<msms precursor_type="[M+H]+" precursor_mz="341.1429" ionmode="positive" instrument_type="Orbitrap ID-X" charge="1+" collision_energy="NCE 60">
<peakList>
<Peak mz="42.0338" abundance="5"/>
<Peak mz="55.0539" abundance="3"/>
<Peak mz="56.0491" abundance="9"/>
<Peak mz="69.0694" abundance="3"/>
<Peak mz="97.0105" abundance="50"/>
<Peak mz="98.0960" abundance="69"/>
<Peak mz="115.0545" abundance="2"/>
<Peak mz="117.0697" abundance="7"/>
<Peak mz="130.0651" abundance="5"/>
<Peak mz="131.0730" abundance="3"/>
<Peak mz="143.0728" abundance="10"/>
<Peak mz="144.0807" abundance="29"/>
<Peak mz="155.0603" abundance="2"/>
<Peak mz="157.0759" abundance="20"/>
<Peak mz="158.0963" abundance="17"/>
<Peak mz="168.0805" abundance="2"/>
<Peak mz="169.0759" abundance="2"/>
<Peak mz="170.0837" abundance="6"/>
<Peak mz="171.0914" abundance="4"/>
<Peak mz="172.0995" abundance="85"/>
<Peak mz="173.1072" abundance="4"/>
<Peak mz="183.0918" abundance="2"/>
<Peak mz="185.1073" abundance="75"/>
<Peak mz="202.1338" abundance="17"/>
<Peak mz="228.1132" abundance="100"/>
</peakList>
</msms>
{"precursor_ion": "C18H21N4OS+", "fragments": "228.1132 C13H14N3O+, 185.1073 C12H13N2+, 172.0995 C11H12N2+", "formula": "C18H20N4OS", "rdbe": "11", "groups": "urea; benzene ring; thiophene; pyrazole", "smiles": "Cn1nccc1-c1ccc(CCNC(=O)NCc2cccs2)cc1"}
